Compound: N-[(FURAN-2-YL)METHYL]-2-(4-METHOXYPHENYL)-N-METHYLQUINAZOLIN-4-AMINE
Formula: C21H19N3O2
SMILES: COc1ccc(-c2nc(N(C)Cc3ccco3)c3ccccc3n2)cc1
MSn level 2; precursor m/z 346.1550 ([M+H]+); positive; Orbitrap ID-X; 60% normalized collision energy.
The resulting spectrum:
53.0383 13 C4H5+
81.0331 100 C5H5O+
119.0487 3
223.1105 3
235.0867 9 C15H11N2O+
251.1052 6
264.1132 7 C16H14N3O+
266.1288 35 C16H16N3O+
